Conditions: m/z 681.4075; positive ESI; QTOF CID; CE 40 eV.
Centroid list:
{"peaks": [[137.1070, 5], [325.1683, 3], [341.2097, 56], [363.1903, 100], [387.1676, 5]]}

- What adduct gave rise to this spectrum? [2M+H]+
- Formula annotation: C18H24N6O
- Formula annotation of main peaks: 341.2097 C18H25N6O+, 137.1070 C8H13N2+
- Key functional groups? amide, pyridine, pyrazole
- Putative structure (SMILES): CC(C)C(NC(=O)c1cnc2c(cnn2C(C)C)c1)c1cnn(C)c1
